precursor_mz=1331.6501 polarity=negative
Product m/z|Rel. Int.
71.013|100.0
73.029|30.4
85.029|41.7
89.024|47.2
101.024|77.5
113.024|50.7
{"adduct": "[M+HCOO]-", "formula": "C60H102O29", "diagnostic_ions": "113.024 = hexuronic-acid or hexose ring fragment", "np_class": "Terpenoids / Triterpenoids", "name": "Mogroside V", "smiles": "CC(CCC(OC1OC(COC2OC(CO)C(O)C(O)C2O)C(O)C(O)C1OC1OC(CO)C(O)C(O)C1O)C(C)(C)O)C1CCC2(C)C3CC=C4C(CCC(OC5OC(COC6OC(CO)C(O)C(O)C6O)C(O)C(O)C5O)C4(C)C)C3(C)C(O)CC12C", "main_genus": "Siraitia", "instrument": "Orbitrap ID-X", "collision_energy": "NCE 60"}
